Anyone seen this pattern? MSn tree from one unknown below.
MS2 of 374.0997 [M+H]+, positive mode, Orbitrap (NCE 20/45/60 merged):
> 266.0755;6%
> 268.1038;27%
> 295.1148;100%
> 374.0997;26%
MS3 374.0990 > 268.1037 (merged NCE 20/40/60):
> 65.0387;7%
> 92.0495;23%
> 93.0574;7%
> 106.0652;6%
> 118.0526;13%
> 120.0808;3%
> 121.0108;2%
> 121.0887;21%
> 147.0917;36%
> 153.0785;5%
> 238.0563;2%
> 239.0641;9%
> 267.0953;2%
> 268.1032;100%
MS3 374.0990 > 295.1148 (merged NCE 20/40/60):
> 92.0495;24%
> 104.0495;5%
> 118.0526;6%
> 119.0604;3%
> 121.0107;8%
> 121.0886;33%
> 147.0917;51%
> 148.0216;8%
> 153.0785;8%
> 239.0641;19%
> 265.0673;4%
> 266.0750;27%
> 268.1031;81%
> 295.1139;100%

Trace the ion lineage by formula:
C18H20N3O2S2+ -(CH3O2S)-> C17H17N3S+
Formula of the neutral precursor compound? C18H19N3O2S2
Give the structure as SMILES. CCCc1cc(-c2nc(-c3ccc(NS(C)(=O)=O)cc3)cs2)ccn1
